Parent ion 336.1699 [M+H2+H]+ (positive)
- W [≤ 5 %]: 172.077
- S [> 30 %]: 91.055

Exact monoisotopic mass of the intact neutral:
333.1477
Which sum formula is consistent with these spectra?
C20H19N3O2
Precursor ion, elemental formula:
C20H22N3O2+
Assign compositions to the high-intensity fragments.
172.077 C11H10NO+; 91.055 C7H7+
Notable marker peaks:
91.055 = benzyl/tropylium
Putative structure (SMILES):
c1c(C(=O)NCC(=O)N2CCCc3ccccc32)cn2ccccc12
MS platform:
Bruker timsTOF Pro 2
Energy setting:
60 eV
Collision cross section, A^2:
188.4
